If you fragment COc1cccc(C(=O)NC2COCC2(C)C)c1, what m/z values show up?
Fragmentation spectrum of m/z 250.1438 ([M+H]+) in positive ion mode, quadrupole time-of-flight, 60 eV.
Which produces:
30-100%: 77.039 [C6H5+],92.026 [C6H4O+]. 5-30%: 79.055 [C6H7+],91.042 [C6H5N+],94.042 [C6H6O+],107.050 [C7H7O+],134.060 [C8H8NO+]. 0-5%: 63.024 [C5H3+],119.037 [C7H5NO+],135.047 [C8H7O2+].
